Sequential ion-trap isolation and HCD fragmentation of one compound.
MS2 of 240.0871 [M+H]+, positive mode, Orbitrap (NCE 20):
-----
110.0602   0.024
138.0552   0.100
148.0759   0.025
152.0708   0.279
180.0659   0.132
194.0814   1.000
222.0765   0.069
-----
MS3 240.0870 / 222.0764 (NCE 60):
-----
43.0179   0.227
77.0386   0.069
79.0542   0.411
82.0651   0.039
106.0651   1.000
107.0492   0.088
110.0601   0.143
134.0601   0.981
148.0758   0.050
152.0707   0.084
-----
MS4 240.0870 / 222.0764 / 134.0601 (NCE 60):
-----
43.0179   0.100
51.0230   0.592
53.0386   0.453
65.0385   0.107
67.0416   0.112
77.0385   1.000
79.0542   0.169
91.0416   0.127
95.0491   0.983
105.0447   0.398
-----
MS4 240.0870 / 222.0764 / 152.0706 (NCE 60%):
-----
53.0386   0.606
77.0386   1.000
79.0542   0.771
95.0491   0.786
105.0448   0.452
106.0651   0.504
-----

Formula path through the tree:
C11H14NO5+, minus H2O gives C11H12NO4+, minus C3H4O3 gives C8H8NO+
C11H14NO5+, minus H2O gives C11H12NO4+, minus C3H2O2 gives C8H10NO2+
FORMULA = C11H13NO5
CLASS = Organic oxygen compounds > Organooxygen compounds > Carbonyl compounds
SMILES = C(C)(=O)c1[nH]cc(CCC(=O)O)c1CC(=O)O
